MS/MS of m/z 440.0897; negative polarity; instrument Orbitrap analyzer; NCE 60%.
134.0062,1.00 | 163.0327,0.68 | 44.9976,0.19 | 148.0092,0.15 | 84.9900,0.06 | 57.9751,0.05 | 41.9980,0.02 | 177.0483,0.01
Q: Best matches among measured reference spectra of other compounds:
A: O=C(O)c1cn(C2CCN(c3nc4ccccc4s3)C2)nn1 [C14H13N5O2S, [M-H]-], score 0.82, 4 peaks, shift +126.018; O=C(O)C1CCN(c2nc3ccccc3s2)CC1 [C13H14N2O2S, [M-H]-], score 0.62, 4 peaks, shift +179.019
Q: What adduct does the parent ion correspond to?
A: [M+HCOO]-
Q: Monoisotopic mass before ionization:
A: 395.0915
Q: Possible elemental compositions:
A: C18H16F3N3O2S (-0.1 ppm), C16H27ClNO2PS2 (+1.4 ppm), C10H23FN3O8PS (-3.2 ppm); 89 CHNOPSFCl formulas within 5 ppm
Q: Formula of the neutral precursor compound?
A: C18H16F3N3O2S
Q: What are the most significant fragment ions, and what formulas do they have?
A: 84.9900 CF3O-
Q: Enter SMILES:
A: CN(CC(=O)NCc1ccc(OC(F)(F)F)cc1)c1nc2ccccc2s1
